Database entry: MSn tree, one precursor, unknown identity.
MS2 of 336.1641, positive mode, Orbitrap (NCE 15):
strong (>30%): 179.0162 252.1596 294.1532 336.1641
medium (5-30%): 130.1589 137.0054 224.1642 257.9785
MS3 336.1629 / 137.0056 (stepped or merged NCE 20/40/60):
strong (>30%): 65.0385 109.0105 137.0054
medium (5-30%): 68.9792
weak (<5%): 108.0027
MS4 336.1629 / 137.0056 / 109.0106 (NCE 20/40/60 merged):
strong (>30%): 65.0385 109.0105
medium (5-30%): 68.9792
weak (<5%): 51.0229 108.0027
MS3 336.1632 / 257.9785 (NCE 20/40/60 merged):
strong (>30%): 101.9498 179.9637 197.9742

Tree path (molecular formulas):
C18H26NO3S+, minus C11H21NO2 gives C7H5OS+, minus CO gives C6H5S+
Q: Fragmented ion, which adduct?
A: [M+H]+
Q: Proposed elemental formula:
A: C18H25NO3S
Q: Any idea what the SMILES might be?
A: C(C)C(CCCC)CN1C(=O)C(O)=C(C(C)=O)C1c1cccs1
Q: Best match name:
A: 4-acetyl-1-(2-ethylhexyl)-3-hydroxy-5-(2-thienyl)-1,5-dihydro-2H-pyrrol-2-one
